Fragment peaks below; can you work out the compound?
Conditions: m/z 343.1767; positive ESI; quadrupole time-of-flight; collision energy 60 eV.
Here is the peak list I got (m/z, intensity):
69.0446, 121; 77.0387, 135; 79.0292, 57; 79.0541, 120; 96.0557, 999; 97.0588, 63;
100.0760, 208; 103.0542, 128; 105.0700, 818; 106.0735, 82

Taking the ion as [M+H]+, the neutral mass is 343.1767 - 1.0073 = 342.1694 Da.
Taking C18H22N4O3 from the 49 candidates at 10 ppm (+0.7 ppm error, RDBE 10).
Product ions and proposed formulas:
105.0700 C8H9+, loss of C10H14N4O3
103.0542 C8H7+, loss of C10H16N4O3
100.0760 C5H10NO+, loss of C13H13N3O2; methylene-morpholinium
96.0557 C4H6N3+, loss of C14H17NO3
77.0387 C6H5+, loss of C12H18N4O3; phenyl
Possible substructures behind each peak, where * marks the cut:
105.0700 *Cc1ccccc1C
103.0542 *Cc1ccccc1C
96.0557 *Cn1ccc(N*)n1
77.0387 *c1ccccc1*
The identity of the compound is Cc1ccccc1CC(=O)Nc1ccn(CC(=O)N2CCOCC2)n1, formula C18H22N4O3.
